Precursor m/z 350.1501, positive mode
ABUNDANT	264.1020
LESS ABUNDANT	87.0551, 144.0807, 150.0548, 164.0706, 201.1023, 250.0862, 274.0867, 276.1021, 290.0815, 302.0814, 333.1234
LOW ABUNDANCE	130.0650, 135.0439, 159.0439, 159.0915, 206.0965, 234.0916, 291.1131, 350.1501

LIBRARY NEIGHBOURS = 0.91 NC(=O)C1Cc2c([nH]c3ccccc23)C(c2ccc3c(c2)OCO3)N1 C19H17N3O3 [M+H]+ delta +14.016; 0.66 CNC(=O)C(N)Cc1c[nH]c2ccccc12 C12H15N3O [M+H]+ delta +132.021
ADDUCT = [M+H]+
NEUTRAL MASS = 349.1426
FORMULA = C20H19N3O3
PRECURSOR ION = C20H20N3O3+
FRAGMENTS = 333.1234 C20H17N2O3+; 290.0815 C18H12NO3+; 276.1021 C18H14NO2+; 264.1020 C17H14NO2+; 201.1023 C12H13N2O+; 164.0706 C9H10NO2+; 144.0807 C10H10N+; 87.0551 C3H7N2O+
NEUTRAL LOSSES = H3N (ammonia) to 333.1234
SMILES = C1Oc2ccc(C3NC(C(=O)NC)Cc4c3[nH]c3ccccc43)cc2O1
INSTRUMENT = Orbitrap ID-X
COLLISION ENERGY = 30% (normalized)
